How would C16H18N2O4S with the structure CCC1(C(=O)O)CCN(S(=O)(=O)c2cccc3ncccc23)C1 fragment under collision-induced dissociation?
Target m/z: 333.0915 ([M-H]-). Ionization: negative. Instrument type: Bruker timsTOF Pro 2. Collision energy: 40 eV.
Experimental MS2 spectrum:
192.013;100
128.051;43
289.103;20
207.023;12
143.061;7
96.082;3
144.045;3
CCS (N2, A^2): 174.1
